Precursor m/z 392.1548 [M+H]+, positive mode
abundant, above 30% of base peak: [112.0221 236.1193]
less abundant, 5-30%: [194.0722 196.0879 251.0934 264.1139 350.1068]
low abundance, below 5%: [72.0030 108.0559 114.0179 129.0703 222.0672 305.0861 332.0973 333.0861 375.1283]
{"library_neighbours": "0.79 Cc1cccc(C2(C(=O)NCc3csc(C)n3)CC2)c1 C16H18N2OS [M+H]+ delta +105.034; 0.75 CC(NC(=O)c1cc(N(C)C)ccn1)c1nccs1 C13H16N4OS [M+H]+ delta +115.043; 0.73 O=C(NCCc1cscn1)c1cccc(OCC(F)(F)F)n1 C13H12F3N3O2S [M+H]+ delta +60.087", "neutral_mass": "391.1467", "candidate_formulas": "C21H21N5OS (+2.2 ppm), C20H23ClFN3O2 (+3.2 ppm), C16H27FN3O3PS (-5.0 ppm), C14H24F3NO8 (+5.4 ppm), C14H30FNO6S2 (-6.0 ppm); 109 CHNOPSFCl formulas within 10 ppm", "formula": "C21H21N5OS", "fragments": "350.1068 C18H16N5OS+; 264.1139 C16H14N3O+; 251.0934 C14H11N4O+; 236.1193 C15H14N3+; 222.0672 C13H8N3O+; 196.0879 C12H10N3+; 194.0722 C12H8N3+; 112.0221 C5H6NS+", "groups": "amide, benzene ring, pyridine, pyrazole, thiazole", "name": "N-[(4-methyl-1,3-thiazol-2-yl)methyl]-6-phenyl-1-(propan-2-yl)-1H-pyrazolo[3,4-b]pyridine-4-carboxamide", "smiles": "c1(CNC(=O)c2cc(-c3ccccc3)nc3c2cnn3C(C)C)nc(C)cs1", "instrument": "Bruker timsTOF Pro 2", "collision_energy": "40 eV", "ccs": "207.0"}
